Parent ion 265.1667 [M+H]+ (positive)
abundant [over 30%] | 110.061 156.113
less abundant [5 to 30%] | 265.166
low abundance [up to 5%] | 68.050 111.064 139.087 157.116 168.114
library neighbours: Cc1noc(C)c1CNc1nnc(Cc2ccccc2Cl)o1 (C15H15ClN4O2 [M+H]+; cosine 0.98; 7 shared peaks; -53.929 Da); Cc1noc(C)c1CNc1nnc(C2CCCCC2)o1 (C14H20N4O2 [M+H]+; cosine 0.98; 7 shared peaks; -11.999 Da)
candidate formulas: C10H21FN4O3 (-1.3 ppm), C13H20N4O2 (+3.0 ppm), C8H21ClN8 (+6.3 ppm), C10H24N4O2S (-9.7 ppm); 8 CHNOPSFCl formulas within 10 ppm
formula: C13H20N4O2
fragments: 156.113 C7H14N3O+; 139.087 C7H11N2O+; 110.061 C6H8NO+; 68.050 C4H6N+
smiles: N(Cc1c(C)noc1C)c1nnc(CCC(C)C)o1
instrument: Bruker timsTOF Pro 2
collision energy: 20 eV
ccs: 167.4
